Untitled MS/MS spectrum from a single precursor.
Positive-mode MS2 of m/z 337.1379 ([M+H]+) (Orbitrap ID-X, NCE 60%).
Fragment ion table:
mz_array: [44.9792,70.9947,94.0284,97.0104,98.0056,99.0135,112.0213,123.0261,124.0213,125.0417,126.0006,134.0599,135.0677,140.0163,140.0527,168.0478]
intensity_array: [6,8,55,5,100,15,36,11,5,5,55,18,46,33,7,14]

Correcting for [M+H]+, the parent compound comes out at 337.1379 - 1.0073 = 336.1306 Da.
Elemental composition C17H21FN2O2S (-0.5 ppm, RDBE 8), picked from 32 formulas within 5 ppm.
MS2 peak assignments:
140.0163 C6H6NOS+, loss of C11H16FNO
135.0677 C8H9NO+, loss of C9H13FNOS
134.0599 C8H8NO+, loss of C9H14FNOS
126.0006 C5H4NOS+, loss of C12H18FNO
112.0213 C5H6NS+, loss of C12H16FNO2
99.0135 C4H5NS+, loss of C13H17FNO2
98.0056 C4H4NS+, loss of C13H18FNO2
Structural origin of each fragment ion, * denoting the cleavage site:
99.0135 *Cc1cnc(*)s1
98.0056 *Cc1cnc(*)s1
This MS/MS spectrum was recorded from c1(C2CCCO2)ncc(CNCC(C)(O)c2ccc(F)cc2)s1, which has the formula C17H21FN2O2S.
